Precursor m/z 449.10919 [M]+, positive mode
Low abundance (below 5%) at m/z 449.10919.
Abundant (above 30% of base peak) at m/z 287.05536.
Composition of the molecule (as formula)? C21H21O11+. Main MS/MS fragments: 287.05536 C15H11O6+. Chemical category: Flavonoid glycosides. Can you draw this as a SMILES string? OCC1OC(Oc2cc3c(O)cc(O)cc3[o+]c2-c2ccc(O)c(O)c2)C(O)C(O)C1O. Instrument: Orbitrap ID-X. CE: 20% (normalized).
